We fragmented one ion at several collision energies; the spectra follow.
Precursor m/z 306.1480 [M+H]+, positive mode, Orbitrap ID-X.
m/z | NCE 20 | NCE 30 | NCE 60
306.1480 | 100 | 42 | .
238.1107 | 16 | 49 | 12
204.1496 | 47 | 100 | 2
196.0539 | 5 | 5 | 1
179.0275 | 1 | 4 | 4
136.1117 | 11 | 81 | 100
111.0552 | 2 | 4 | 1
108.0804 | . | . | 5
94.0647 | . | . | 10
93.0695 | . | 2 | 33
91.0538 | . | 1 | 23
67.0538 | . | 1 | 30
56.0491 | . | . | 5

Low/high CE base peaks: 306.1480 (C15H21ClN5+) / 136.1117 (C9H14N+).
Q: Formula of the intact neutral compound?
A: C15H20ClN5
Q: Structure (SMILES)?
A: Clc1cnn(C2CC3CCC(C2)N3CCn2cccn2)c1
